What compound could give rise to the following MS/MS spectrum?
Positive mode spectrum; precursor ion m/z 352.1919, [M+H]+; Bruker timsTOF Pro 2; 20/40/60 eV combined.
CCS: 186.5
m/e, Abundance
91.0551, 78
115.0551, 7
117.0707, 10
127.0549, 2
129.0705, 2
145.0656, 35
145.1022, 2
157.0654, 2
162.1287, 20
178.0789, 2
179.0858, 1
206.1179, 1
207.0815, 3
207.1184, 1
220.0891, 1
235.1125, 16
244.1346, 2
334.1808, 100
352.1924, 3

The [M+H]+ assignment implies a neutral mass of 352.1919 - 1.0073 = 351.1846 Da.
The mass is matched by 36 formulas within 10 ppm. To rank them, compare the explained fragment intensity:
C22H25NO3 +3.4 ppm, 100%
C16H26N5O2P +6.3 ppm, 98%
C15H22FN7O2 +7.8 ppm, 98%
C17H26ClN5O +5.8 ppm, 92%
Note: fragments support C22H25NO3 best. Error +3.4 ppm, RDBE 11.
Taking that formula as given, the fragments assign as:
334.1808 C22H24NO2+, loss of water (H2O)
162.1287 C11H16N+, loss of C11H10O3
145.0656 C10H9O+, loss of C12H17NO2
117.0707 C9H9+, loss of C13H17NO3
115.0551 C9H7+, loss of C13H19NO3
91.0551 C7H7+, loss of C15H19NO3; benzyl/tropylium
Fragment-to-structure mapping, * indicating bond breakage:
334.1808 *C(C)(C)CN(Cc1ccccc1)C(=O)C(C)c1cc2ccccc2o1
162.1287 *N(Cc1ccccc1)CC(*)(C)C
145.0656 *C(C)c1cc2ccccc2o1
91.0551 *Cc1ccccc1
Candidate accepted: c1c(C(C)C(=O)N(Cc2ccccc2)CC(C)(C)O)oc2ccccc12, C22H25NO3.
